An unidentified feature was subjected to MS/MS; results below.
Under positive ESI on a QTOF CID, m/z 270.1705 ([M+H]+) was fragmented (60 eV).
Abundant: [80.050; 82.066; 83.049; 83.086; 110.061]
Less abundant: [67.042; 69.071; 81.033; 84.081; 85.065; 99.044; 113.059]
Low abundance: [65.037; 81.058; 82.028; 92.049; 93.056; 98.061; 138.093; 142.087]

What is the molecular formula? C14H23NO4
SMILES: C=C(C)CC(C)C(=O)N1CCC(COC)(C(=O)O)C1
